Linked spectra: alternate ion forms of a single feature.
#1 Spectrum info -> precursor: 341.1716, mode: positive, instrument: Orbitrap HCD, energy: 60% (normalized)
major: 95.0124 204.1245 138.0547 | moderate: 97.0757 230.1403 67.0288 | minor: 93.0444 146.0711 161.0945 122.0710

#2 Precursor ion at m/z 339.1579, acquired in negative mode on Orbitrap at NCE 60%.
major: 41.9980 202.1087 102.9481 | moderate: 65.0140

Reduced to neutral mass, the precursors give 340.1643 from 341.1716 as [M+H]+; 340.1652 from 339.1579 as [M-H]-.
Identify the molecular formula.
C17H20N6O2
Give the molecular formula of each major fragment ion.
from the [M-H]- precursor, 65.0140 C3HN2-; 41.9980 CNO-
What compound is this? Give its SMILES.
Cc1cc(C)n(-c2cc(NCCNC(=O)c3ccco3)nc(C)n2)n1
